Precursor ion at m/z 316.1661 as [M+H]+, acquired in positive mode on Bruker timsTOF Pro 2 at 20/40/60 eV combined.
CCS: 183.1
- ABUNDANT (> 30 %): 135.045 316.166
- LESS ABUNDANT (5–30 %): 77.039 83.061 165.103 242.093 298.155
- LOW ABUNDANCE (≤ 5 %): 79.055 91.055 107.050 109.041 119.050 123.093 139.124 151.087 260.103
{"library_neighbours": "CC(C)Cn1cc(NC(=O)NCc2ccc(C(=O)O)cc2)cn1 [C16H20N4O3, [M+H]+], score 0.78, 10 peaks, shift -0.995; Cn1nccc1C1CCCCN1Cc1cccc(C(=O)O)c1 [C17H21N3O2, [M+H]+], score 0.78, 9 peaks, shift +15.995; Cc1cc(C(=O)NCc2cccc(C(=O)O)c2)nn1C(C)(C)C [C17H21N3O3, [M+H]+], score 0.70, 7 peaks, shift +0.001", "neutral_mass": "315.1583", "candidate_formulas": "C17H21N3O3 (+1.7 ppm), C9H25N5O5S (+3.8 ppm), C16H26ClNO3 (-4.1 ppm), C12H27FNO5P (-7.2 ppm), C10H26N3O6P (+9.2 ppm); 34 CHNOPSFCl formulas within 10 ppm", "formula": "C17H21N3O3", "fragments": "298.155 C17H20N3O2+, 260.103 C13H14N3O3+, 242.093 C13H12N3O2+, 165.103 C9H13N2O+, 135.045 C8H7O2+, 107.050 C7H7O+, 83.061 C4H7N2+, 77.039 C6H5+", "diagnostic_ions": "77.039 = phenyl", "smiles": "Cn1nc(C(C)(C)C)cc1C(=O)NCc1cccc(C(=O)O)c1"}
